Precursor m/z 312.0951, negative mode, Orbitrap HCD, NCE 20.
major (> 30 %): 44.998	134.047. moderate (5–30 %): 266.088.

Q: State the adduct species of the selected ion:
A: [M+HCOO]-
Q: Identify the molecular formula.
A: C10H13N5O4
Q: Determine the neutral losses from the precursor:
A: CH2O2 (formic acid from the adduct) to 266.088
Q: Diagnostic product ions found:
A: 134.047 = deprotonated adenine
Q: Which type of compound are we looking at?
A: Nucleosides, nucleotides, and analogues > Purine nucleosides
Q: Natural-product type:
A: Carbohydrates; Nucleosides
Q: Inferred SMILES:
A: Nc1ncnc2c1ncn2C1OC(CO)C(O)C1O
Q: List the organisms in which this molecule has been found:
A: Crocus sativus, Ophiocordyceps sinensis, among others
